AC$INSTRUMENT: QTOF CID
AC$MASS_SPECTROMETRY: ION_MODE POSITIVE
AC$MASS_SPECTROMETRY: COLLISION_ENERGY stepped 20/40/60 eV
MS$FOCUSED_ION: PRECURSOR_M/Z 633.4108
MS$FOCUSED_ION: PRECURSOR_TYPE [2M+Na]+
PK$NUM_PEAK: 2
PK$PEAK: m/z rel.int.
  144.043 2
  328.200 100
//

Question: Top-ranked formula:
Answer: C17H27N3O2
Question: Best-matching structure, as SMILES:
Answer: Cc1c[nH]c(=O)c(CNC(=O)C(CN)C2CCCCCC2)c1
